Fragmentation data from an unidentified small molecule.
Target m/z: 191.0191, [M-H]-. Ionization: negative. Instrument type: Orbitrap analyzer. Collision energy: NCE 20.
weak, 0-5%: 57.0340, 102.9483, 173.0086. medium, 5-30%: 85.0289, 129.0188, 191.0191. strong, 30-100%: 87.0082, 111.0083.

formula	C6H8O7
smiles	O=C(O)CC(O)(CC(=O)O)C(=O)O
name	citric acid
